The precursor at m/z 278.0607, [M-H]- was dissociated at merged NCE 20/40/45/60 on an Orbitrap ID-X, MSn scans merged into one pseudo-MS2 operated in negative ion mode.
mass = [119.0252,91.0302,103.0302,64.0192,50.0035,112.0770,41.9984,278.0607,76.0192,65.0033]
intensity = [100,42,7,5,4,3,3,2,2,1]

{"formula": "C12H13N3O3S", "smiles": "N#Cc1cncc(S(=O)(=O)NC(=O)C2CCCC2)c1"}
